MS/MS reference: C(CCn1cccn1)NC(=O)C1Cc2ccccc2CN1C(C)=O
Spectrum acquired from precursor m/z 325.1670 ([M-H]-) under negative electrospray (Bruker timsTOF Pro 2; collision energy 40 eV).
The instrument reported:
67.0307 86 C3H3N2-
105.0696 11 C8H9-
115.0559 38 C9H7-
116.0505 13 C8H6N-
118.0680 4 C8H8N-
130.0642 32
132.0822 100 C9H10N-
156.0832 17 C11H10N-
158.0612 29 C10H8NO-
166.0962 4
283.1544 28 C16H19N4O-
284.1621 7 C16H20N4O-
CCS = 177.8
